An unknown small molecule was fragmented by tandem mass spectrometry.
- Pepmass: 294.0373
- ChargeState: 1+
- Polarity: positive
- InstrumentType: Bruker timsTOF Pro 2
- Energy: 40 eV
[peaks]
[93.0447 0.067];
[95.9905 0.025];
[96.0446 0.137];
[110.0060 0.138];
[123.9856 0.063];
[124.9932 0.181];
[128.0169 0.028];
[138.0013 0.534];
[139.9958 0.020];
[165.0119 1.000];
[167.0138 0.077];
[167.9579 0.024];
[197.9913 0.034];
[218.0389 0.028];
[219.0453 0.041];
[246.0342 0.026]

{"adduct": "[M+H]+", "precursor_ion": "C12H12N3O2S2+", "formula": "C12H11N3O2S2", "rdbe": "9", "smiles": "Cc1cc(CSc2nc3sccc3c(=O)n2C)no1"}
